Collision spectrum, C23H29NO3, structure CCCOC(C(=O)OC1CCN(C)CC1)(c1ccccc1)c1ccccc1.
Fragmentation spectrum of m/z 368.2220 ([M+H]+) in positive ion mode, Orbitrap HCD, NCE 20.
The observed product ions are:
96.081=100 [C6H10N+],
98.097=32 [C6H12N+],
167.086=8 [C13H11+],
183.081=2 [C13H11O+],
184.170=4,
308.165=26 [C20H22NO2+],
368.221=96 [C23H30NO3+]
